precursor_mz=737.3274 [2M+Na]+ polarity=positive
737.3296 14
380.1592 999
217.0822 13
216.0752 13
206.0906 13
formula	C19H23N3O4
fragments	380.1592 C19H23N3NaO4+
groups	amide; methoxy; benzene ring; pyrrolidine
smiles	COC1CC(c2nnc(C)o2)N(C(=O)COc2ccc3c(c2)CCC3)C1
instrument	Bruker timsTOF Pro 2
collision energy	stepped 20/40/60 eV
ccs	266.6
